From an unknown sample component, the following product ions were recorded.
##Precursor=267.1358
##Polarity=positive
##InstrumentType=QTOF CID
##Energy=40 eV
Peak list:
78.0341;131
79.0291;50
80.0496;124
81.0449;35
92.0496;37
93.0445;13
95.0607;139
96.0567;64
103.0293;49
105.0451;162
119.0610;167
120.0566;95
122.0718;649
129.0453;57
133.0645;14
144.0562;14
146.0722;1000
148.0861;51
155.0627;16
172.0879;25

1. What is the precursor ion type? [M+H]+
2. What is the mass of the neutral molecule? 266.1280
3. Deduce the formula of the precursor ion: C14H15N6+
4. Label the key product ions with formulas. 146.0722 C8H8N3+, 122.0718 C6H8N3+, 119.0610 C7H7N2+
5. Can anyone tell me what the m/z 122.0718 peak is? C6H8N3+
6. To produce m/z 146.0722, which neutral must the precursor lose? C6H7N3
7. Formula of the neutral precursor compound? C14H14N6
8. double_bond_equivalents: 11
9. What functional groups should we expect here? aniline nitrogen; nitrile; pyridine; piperazine; pyrimidine
10. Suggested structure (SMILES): N#Cc1cccnc1N1CCN(c2ncccn2)CC1
